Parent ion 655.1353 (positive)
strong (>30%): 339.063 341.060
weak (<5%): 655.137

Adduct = [2M+Na]+
Neutral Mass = 316.0727
Formula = C15H13ClN4O2
Precursor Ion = C30H26Cl2N8NaO4+
Instrument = Bruker timsTOF Pro 2
Collision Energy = 20 eV
Ccs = 232.4
